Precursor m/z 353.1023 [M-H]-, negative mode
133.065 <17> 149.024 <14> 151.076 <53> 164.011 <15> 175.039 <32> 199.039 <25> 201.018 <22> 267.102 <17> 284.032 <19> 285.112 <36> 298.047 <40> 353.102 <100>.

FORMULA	C20H18O6
NP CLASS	Shikimates and Phenylpropanoids; Isoflavonoids; Isoflavones
SMILES	C(C)(C)=CCc1c(O)cc(O)c2c(=O)c(-c3ccc(O)cc3O)coc12
NAME	2,3-Dehydrokievitone
REPORTED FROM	Phaseolus vulgaris, Lupinus luteus, Phaseolus lunatus and 2 more
INSTRUMENT	Orbitrap ID-X
COLLISION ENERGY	NCE 45%
